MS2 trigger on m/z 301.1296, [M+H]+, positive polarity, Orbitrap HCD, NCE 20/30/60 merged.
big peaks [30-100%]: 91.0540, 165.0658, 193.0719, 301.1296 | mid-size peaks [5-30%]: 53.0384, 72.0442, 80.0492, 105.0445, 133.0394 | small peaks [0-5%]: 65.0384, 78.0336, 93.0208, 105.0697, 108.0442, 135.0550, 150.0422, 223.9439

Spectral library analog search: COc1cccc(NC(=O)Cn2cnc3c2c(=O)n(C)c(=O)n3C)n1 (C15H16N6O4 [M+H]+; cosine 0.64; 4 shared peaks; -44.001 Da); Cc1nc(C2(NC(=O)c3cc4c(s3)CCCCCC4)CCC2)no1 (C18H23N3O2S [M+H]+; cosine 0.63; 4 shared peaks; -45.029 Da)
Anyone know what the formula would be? C15H16N4O3
Annotation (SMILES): COc1nc(OC)c2c(COCc3ccccc3)[nH]nc2n1
